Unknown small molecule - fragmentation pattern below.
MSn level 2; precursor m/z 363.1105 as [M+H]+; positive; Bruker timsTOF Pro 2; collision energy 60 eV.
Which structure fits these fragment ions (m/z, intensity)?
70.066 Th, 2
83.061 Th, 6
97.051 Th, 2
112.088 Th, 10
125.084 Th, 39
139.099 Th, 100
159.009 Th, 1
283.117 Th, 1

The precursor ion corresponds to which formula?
C14H18F3N4O2S+
Predicted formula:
C14H17F3N4O2S
Double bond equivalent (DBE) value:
7
Key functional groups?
aniline nitrogen; sulfonamide; benzene ring; trifluoromethyl
SMILES:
n1(C)nc(C(C)C)nc1NS(=O)(=O)c1ccc(C(F)(F)F)cc1C
What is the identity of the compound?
2-methyl-N-[1-methyl-3-(propan-2-yl)-1H-1,2,4-triazol-5-yl]-4-(trifluoromethyl)benzene-1-sulfonamide
